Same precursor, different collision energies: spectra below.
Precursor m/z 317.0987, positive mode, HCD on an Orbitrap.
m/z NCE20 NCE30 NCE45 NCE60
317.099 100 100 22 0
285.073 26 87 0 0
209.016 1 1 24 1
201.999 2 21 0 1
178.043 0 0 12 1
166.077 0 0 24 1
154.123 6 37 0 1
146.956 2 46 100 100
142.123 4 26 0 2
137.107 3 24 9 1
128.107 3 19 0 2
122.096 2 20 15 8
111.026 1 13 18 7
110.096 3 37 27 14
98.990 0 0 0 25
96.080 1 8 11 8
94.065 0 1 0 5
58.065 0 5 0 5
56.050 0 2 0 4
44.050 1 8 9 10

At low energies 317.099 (C13H21N2O3S2+) dominates the spectrum; 146.956 (C4H3O2S2+) does so at high energies.
ADDUCT: [M+H]+
FRAGMENTS: 285.073 C12H17N2O2S2+, 201.999 C7H8NO2S2+, 154.123 C9H16NO+, 146.956 C4H3O2S2+, 142.123 C8H16NO+, 137.107 C8H13N2+, 128.107 C7H14NO+, 122.096 C8H12N+
FORMULA: C13H20N2O3S2
SMILES: COC1CCN(C2CN(S(=O)(=O)c3cccs3)C2)CC1
